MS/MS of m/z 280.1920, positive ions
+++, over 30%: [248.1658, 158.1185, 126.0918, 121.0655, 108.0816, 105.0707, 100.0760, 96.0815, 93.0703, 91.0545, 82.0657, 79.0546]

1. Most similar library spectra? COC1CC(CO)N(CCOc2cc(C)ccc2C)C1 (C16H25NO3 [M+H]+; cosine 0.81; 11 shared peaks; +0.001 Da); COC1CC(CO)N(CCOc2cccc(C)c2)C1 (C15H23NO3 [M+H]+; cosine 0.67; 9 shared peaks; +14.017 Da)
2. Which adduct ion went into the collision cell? [M+H]+
3. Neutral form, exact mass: 279.1834
4. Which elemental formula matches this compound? C16H25NO3
5. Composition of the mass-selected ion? C16H26NO3+
6. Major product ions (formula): 158.1185 C8H16NO2+; 126.0918 C7H12NO+; 121.0655 C8H9O+; 108.0816 C7H10N+; 100.0760 C5H10NO+
7. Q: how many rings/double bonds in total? 5
8. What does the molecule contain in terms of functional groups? alcohol; methoxy; tertiary amine; benzene ring; pyrrolidine
9. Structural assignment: c1cc(CC)cc(OCCN2CC(OC)CC2CO)c1
10. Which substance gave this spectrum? [(2S,4S)-1-[2-(3-ethylphenoxy)ethyl]-4-methoxypyrrolidin-2-yl]methanol
11. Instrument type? Bruker timsTOF Pro 2
12. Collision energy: 40 eV
